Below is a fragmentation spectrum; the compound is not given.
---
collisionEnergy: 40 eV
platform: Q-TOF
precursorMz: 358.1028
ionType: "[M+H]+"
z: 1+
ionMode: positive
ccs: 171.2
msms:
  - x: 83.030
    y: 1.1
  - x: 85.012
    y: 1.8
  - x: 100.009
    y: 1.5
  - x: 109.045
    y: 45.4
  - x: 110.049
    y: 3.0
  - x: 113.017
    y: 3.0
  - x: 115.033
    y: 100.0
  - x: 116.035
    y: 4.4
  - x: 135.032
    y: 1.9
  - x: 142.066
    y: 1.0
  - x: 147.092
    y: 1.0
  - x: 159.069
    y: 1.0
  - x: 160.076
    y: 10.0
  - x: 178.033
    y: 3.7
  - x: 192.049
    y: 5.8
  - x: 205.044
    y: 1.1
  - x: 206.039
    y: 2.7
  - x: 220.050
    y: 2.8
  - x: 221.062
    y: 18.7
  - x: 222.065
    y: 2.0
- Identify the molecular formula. C18H16FN3O2S
- Functional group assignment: amide; benzene ring; aryl fluoride
- Proposed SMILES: CCc1nnsc1C(=O)Nc1cccc(OCc2ccc(F)cc2)c1
